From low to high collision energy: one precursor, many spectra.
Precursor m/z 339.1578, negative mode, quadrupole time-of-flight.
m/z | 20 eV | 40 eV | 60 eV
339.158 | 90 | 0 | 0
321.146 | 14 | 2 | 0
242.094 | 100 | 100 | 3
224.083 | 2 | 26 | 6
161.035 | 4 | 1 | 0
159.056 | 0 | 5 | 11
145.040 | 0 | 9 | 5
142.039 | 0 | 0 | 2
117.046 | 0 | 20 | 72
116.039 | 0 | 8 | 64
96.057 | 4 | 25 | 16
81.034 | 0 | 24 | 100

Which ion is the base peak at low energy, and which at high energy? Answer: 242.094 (C13H12N3O2-) and 81.034 (C5H5O-), respectively.
Name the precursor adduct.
[M-H]-
What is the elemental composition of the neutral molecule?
C17H20N6O2
Structure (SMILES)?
Cn1cnnc1CC1(O)CCCN(C(=O)c2cccc3cn[nH]c23)C1
